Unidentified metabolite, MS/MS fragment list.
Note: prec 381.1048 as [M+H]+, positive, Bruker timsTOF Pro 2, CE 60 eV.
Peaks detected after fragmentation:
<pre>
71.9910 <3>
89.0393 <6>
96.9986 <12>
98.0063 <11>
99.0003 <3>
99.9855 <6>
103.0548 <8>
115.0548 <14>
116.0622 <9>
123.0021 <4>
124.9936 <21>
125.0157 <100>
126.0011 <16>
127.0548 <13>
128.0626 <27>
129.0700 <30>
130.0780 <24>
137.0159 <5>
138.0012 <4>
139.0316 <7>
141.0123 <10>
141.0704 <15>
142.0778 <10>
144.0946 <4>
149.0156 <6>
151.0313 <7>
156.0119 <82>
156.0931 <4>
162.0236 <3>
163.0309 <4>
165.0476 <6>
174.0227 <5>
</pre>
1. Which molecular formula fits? C18H21ClN2O3S
2. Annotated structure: COCc1nc(C(=O)NCC2(c3cccc(Cl)c3)CCOCC2)cs1
